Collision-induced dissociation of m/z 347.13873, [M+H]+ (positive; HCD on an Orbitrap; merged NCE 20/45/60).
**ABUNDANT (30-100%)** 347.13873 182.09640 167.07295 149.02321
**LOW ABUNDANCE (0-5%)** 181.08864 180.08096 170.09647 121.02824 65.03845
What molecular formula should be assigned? C21H18N2O3
Annotation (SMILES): Cc1cccc(-c2ncccc2CNC(=O)c2ccc3c(c2)OCO3)c1
Name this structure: N-{[2-(3-METHYLPHENYL)PYRIDIN-3-YL]METHYL}-2H-1,3-BENZODIOXOLE-5-CARBOXAMIDE
